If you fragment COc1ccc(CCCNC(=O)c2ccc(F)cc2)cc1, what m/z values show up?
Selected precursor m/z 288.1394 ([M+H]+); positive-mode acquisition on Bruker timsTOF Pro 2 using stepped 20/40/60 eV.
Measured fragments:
major (30-100%): m/z 123.025 [C7H4FO+] / 95.030 [C6H4F+]
moderate (5-30%): m/z 121.065 / 288.140 [C17H19FNO2+]
minor (0-5%): m/z 75.023 [C6H3+] / 91.055 [C7H7+] / 180.083 [C10H11FNO+]
